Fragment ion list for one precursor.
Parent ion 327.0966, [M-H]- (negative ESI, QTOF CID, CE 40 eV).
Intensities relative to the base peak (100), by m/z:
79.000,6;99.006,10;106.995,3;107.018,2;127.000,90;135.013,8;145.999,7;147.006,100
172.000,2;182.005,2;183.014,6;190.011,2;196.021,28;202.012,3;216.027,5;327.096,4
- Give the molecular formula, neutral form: C15H15F3N2O3
- Structure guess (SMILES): Cc1noc(C)c1CCCNC(=O)c1cc(F)c(F)c(O)c1F
